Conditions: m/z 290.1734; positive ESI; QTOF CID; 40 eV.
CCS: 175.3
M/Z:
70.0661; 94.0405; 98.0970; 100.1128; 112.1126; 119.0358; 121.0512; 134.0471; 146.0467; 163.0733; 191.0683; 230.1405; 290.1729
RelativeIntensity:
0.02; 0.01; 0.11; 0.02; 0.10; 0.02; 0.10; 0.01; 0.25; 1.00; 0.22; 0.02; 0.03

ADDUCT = [M+H]+
FRAGMENTS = 191.0683 C7H7N6O+, 163.0733 C6H7N6+, 146.0467 C6H4N5+, 112.1126 C7H14N+, 98.0970 C6H12N+
FORMULA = C13H19N7O
SMILES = CC1CCN(C(=O)Cn2cnc3c(N)nc(N)nc32)CC1
